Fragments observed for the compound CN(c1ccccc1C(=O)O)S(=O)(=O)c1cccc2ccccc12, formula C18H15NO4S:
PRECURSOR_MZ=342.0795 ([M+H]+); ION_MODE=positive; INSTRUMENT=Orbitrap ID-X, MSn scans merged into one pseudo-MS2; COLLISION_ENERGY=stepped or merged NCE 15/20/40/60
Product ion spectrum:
mz,intensity
51.023,24
65.039,6
77.038,38
78.046,33
79.054,19
91.054,18
95.049,21
104.049,100
105.057,68
106.065,23
116.049,18
133.052,36
134.060,61
145.065,6
151.063,74
155.060,8
216.081,10
217.089,15
245.084,41
260.107,71
